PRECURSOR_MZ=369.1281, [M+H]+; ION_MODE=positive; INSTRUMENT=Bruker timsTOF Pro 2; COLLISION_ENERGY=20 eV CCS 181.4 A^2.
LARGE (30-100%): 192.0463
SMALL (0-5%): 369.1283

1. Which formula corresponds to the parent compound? C17H21FN2O4S
2. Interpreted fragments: 192.0463 C10H7FNO2+
3. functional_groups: amide, lactam, sulfone, benzene ring, aryl fluoride
4. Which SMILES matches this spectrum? CC(CS(C)(=O)=O)N(C(=O)c1cc2c(cc1F)NC(=O)CC2)C1CC1
